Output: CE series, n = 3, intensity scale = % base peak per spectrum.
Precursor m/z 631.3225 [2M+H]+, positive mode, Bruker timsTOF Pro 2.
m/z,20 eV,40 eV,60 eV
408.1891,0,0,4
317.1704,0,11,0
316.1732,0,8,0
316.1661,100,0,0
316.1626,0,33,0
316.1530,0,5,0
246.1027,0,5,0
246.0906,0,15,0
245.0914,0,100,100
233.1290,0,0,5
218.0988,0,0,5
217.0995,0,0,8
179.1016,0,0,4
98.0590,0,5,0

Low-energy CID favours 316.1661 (C17H22N3O3+), whereas high-energy CID favours 245.0914 (C13H13N2O3+).
1. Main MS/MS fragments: 316.1661 C17H22N3O3+, 245.0914 C13H13N2O3+
2. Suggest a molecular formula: C17H21N3O3
3. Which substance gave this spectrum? 2-methoxy-N-[(5-methyl-1,2-oxazol-3-yl)methyl]-5-(pyrrolidine-1-carbonyl)aniline
4. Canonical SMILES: COc1ccc(C(=O)N2CCCC2)cc1NCc1cc(C)on1
